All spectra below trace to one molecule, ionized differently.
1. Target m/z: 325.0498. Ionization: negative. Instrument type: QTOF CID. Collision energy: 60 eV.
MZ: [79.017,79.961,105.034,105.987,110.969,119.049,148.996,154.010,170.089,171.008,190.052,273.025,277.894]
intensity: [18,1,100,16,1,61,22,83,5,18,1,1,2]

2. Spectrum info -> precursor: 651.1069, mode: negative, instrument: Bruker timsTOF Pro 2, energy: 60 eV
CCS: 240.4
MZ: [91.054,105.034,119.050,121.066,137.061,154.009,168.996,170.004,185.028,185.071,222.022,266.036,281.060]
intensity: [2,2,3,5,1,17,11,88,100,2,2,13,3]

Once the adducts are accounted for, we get 326.0571 from 325.0498 as [M-H]-, 326.0571 from 651.1069 as [2M-H]-.
{"formula": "C13H14N2O6S", "fragments": "from the [2M-H]- precursor, 185.028 C8H9O3S-; 168.996 C7H5O3S-; 121.066 C8H9O-", "smiles": "COc1ccc(CC(=O)O)cc1S(=O)(=O)Nc1cnoc1C"}
